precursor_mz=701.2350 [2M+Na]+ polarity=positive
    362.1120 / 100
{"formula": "C18H17N3O4", "precursor_ion": "C36H34N6NaO8+", "fragments": "362.1120 C18H17N3NaO4+", "rdbe": "12", "instrument": "Bruker timsTOF Pro 2", "collision_energy": "20 eV", "ccs": "244.7"}
